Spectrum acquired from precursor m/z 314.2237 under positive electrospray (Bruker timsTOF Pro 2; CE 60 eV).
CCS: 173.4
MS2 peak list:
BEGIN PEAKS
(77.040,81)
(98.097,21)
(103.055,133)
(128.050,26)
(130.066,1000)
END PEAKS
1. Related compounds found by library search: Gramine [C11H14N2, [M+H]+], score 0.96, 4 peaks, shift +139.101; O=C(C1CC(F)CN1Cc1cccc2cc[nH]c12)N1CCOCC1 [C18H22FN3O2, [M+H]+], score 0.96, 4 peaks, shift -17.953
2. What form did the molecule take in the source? [M+H]+
3. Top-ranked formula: C19H27N3O
4. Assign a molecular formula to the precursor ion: C19H28N3O+
5. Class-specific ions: 77.040 = phenyl
6. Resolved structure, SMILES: c1cc(CNC2CCN(CC3CCOC3)CC2)c2cc[nH]c2c1
